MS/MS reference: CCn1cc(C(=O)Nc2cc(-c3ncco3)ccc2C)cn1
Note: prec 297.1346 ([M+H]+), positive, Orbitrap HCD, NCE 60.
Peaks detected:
m/z                Relative intensity
95.024             100
123.055            58
105.069            12
84.080             3
69.044             2
